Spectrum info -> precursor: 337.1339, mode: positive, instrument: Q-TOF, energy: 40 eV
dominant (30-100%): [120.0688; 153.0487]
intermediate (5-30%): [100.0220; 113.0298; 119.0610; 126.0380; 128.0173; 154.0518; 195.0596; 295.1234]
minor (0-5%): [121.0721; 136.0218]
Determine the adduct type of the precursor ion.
[M+H]+
Monoisotopic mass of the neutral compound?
336.1256
Which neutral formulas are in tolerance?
C23H16N2O (+1.1 ppm), C13H25N2O4PS (-1.9 ppm), C15H20N4O3S (+3.0 ppm), C9H21N8O2PS (+6.1 ppm); 63 CHNOPSFCl formulas within 10 ppm
Molecular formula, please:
C15H20N4O3S
Report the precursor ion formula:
C15H21N4O3S+
What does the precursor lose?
C2H2O (ketene) to 295.1234
Structural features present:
amide, thiazole
SMILES:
c1(N(C(C)=O)C2CC2)nc(Cn2c(C(C)(C)C)noc2=O)cs1
Any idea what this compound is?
N-{4-[(3-tert-butyl-5-oxo-4,5-dihydro-1,2,4-oxadiazol-4-yl)methyl]-1,3-thiazol-2-yl}-N-cyclopropylacetamide
